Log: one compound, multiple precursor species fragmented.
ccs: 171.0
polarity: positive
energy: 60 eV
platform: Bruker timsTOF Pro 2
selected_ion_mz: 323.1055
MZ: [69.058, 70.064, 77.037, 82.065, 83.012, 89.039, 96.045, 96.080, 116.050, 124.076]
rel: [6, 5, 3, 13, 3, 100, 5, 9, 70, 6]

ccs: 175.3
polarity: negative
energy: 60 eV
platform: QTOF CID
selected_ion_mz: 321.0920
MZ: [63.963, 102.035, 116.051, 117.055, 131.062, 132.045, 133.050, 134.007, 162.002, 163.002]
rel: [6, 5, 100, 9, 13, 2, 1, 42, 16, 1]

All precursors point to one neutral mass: 322.0982 from 323.1055 as [M+H]+; 322.0993 from 321.0920 as [M-H]-.
Formula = C15H18N2O4S
Fragments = from the [M+H]+ precursor, 116.050 C8H6N+, 96.080 C6H10N+, 89.039 C7H5+, 82.065 C5H8N+, 69.058 C4H7N+
Smiles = Cc1ccc(C#N)cc1S(=O)(=O)N1CCC(C(=O)O)C(C)C1
Name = 1-(5-cyano-2-methylbenzenesulfonyl)-3-methylpiperidine-4-carboxylic acid
